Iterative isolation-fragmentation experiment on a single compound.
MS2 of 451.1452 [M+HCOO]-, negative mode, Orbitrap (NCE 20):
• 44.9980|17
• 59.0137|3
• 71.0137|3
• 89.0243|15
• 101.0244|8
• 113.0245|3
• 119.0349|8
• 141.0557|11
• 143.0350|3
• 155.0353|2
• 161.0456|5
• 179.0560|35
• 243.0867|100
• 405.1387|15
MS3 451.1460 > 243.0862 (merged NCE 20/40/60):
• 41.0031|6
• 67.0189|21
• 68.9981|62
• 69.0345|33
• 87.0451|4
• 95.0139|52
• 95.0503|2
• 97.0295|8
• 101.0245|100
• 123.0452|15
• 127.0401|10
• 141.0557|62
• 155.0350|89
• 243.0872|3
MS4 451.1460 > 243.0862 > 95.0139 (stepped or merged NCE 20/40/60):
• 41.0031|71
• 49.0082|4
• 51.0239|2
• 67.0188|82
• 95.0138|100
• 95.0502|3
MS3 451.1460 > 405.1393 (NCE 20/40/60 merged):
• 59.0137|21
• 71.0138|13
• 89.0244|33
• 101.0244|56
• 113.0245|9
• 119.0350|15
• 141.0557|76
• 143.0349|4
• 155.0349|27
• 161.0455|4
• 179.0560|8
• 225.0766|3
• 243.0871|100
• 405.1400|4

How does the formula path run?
C18H27O13- -(C7H12O7)-> C11H15O6- -(C6H12O4)-> C5H3O2-
C18H27O13- -(CH2O2)-> C17H25O11-
{"formula": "C17H26O11", "smiles": "COC(=O)C1=COC(OC2OC(CO)C(O)C(O)C2O)C2C(C)OC(O)CC12", "name": "Morroniside", "reported_from": "Lonicera tatarica, Lonicera japonica, Cornus officinalis, among others"}
